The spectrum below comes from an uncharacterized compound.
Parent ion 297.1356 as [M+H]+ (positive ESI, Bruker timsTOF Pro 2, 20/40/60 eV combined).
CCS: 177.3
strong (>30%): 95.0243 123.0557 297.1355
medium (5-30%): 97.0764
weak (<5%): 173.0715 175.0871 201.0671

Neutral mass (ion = [M+H]+): 297.1356 - 1.0073 = 296.1283 Da.
10 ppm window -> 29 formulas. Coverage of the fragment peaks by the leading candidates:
C13H17FN4O3 -0.5 ppm, 98%
C14H21N2O3P -2.2 ppm, 98%
C16H16N4O2 +3.4 ppm, 98%
C13H20N4O2S -8.0 ppm, 98%
Equal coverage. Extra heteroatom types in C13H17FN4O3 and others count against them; C16H16N4O2 stands (+3.4 ppm, RDBE 11).
Candidate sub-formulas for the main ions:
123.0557 C6H7N2O+, loss of C10H10N2O
97.0764 C5H9N2+, loss of C11H8N2O2
95.0243 C4H3N2O+, loss of C12H14N2O
Identified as 1-ethyl-N-[4-methyl-3-(1,3-oxazol-2-yl)phenyl]-1H-pyrazole-4-carboxamide (C16H16N4O2); SMILES: CCn1cc(C(=O)Nc2ccc(C)c(-c3ncco3)c2)cn1
